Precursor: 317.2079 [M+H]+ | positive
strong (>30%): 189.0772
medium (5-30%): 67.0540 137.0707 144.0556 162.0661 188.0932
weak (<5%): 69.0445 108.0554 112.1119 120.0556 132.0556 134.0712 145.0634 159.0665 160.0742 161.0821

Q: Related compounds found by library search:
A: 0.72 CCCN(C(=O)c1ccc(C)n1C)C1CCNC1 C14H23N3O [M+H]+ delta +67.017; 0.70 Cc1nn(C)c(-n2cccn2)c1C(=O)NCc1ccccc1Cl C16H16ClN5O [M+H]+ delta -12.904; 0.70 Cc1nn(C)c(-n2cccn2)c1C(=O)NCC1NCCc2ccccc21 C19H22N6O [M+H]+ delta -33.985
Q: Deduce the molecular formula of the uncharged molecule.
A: C16H24N6O
Q: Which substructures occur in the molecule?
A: amide; tertiary amine; pyrazole
Q: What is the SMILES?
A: c1(-n2cccn2)c(C(=O)NC2CCCC2N(C)C)c(C)nn1C
Q: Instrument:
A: Orbitrap ID-X
Q: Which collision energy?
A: 60% (normalized)
